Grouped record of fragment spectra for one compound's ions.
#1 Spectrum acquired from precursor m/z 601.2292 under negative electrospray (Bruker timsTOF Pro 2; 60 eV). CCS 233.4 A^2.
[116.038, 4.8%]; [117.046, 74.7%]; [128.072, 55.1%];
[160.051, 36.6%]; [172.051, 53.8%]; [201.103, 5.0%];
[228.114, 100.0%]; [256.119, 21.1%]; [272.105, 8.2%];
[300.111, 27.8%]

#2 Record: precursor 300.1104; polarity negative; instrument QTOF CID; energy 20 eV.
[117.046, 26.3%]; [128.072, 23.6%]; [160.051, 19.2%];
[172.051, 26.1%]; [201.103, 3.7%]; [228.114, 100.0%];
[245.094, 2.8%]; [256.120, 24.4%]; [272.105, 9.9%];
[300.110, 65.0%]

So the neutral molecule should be 301.1182 from 601.2292 as [2M-H]-; 301.1177 from 300.1104 as [M-H]-.
Question: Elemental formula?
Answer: C14H15N5O3
Question: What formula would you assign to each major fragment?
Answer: from the [M-H]- precursor, 256.120 C13H14N5O-, 128.072 C6H10NO2-
Question: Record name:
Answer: 3-methyl-1-[4-(1H-1,2,3,4-tetrazol-1-yl)benzoyl]pyrrolidine-3-carboxylic acid
Question: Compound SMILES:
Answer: CC1(C(=O)O)CCN(C(=O)c2ccc(-n3cnnn3)cc2)C1
